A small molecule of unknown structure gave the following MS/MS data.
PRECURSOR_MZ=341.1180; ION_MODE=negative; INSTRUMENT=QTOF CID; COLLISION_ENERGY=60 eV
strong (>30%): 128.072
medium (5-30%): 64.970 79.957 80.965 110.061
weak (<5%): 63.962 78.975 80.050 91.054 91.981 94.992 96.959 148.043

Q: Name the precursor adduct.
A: [M-H]-
Q: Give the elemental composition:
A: C15H22N2O5S
Q: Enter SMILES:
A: O=C(O)C1CCCN(S(=O)(=O)NCC(O)Cc2ccccc2)C1
